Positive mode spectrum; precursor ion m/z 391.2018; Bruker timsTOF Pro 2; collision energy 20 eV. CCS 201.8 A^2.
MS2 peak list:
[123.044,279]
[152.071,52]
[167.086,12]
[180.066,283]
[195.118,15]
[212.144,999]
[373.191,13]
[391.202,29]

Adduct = [M+H]+
Candidate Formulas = C15H28FN6O3P (+0.2 ppm), C24H26N2O3 (+0.5 ppm), C21H30ClF3O (+2.0 ppm), C21H30N2O3S (-8.2 ppm); 84 CHNOPSFCl formulas within 10 ppm
Formula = C24H26N2O3
Groups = amide, benzene ring, furan
Smiles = N(CCC(c1ccccc1)c1ccccc1)C(=O)CNC(=O)c1cc(C)oc1C
